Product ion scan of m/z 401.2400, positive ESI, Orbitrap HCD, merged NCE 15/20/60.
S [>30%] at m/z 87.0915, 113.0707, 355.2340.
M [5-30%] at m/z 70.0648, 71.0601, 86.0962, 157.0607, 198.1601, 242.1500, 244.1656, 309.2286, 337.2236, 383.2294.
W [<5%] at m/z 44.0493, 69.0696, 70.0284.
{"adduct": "[M+H]+", "formula": "C18H32N4O6", "smiles": "CCC(C)C(NC(=O)N1CCN(C(=O)NC(C(=O)O)C(C)CC)CC1)C(=O)O"}
